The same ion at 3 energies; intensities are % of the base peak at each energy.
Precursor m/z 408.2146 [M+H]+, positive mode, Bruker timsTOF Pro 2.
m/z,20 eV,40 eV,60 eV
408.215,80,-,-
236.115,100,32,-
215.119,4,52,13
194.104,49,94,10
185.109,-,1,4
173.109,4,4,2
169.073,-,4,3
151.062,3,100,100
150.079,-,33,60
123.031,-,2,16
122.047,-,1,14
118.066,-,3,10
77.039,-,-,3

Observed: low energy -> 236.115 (C10H14N5O2+) base peak; high energy -> 151.062 (C6H7N4O+) base peak.
{"formula": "C21H25N7O2", "smiles": "Cc1nn(-c2ccccc2)c(C)c1C1COCCN1C(=O)c1nc2n(n1)CCCN2"}
